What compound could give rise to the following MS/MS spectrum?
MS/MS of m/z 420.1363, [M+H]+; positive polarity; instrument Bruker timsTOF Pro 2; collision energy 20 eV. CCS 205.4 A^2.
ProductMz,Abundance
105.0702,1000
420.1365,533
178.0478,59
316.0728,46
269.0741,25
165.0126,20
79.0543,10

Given [M+H]+, one obtains M = 420.1363 - 1.0073 = 419.1290 Da.
Candidate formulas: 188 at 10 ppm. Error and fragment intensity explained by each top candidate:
C14H21N5O10 +0.4 ppm, 100%
C20H19F2N3O5 -0.6 ppm, 100%
C16H15F6N7 -0.7 ppm, 100%
C26H17F4N -1.6 ppm, 100%
C21H20F3N3OS +2.6 ppm, 100%
Coverage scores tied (C21H20F3N3OS, C14H21N5O10); formula set to C21H20F3N3OS (+2.6 ppm, RDBE 12).
Main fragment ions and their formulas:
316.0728 C13H13F3N3OS+, loss of C8H8
178.0478 C7H7F3NO+, loss of C14H14N2S
105.0702 C8H9+, loss of C13H12F3N3OS
Structural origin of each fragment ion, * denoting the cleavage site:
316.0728 *n1nc(C)c2cc(C(=O)N3CC=C(C(F)(F)F)CC3)sc21
178.0478 *C(=O)N1CC=C(C(F)(F)F)CC1
105.0702 *Cc1ccc(C)cc1
It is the C21H20F3N3OS compound drawn as Cc1ccc(Cn2nc(C)c3cc(C(=O)N4CC=C(C(F)(F)F)CC4)sc32)cc1.
